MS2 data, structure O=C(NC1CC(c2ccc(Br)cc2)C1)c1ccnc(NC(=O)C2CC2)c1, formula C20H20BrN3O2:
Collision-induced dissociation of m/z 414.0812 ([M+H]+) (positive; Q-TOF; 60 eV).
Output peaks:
m/z	92.050	94.053	108.068	109.076	115.055	119.061	129.070	130.078	136.088	138.067	164.082
int	5	16	4	19	9	12	18	18	100	10	25
annotation	-	C5H6N2+	C6H8N2+	-	C9H7+	C7H7N2+	C10H9+	C10H10+	C7H10N3+	C6H8N3O+	C8H10N3O+
Ion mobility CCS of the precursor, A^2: 209.4
